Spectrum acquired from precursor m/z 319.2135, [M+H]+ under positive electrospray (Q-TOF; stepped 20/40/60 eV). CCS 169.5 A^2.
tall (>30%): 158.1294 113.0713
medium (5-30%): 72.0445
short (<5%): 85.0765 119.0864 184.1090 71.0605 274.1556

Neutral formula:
C17H26N4O2
Suggested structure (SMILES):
Cc1cccc(CCNC(=O)N2CCN(C(=O)N(C)C)CC2)c1
Q: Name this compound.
N1,N1-dimethyl-N4-[2-(3-methylphenyl)ethyl]piperazine-1,4-dicarboxamide
